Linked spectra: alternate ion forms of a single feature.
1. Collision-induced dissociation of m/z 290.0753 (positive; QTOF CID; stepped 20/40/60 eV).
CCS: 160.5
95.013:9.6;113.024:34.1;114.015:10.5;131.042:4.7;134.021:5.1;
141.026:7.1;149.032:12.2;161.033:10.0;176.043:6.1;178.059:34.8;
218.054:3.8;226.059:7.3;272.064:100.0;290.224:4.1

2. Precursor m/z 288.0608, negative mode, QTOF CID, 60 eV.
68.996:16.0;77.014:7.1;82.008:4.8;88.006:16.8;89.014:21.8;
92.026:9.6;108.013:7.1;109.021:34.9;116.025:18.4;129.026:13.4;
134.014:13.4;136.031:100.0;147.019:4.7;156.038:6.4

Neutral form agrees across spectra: 289.0680 from 290.0753 as [M+H]+; 289.0681 from 288.0608 as [M-H]-.
formula	C11H10F3N3O3
fragments	from the [M+H]+ precursor, 272.064 C11H9F3N3O2+, 178.059 C6H7F3N3+, 149.032 C5H4F3N2+, 114.015 C5H2F2N+, 113.024 C5H5O3+
smiles	c1(C(F)(F)F)ccnc(CNC(=O)C2CC2C(=O)O)n1
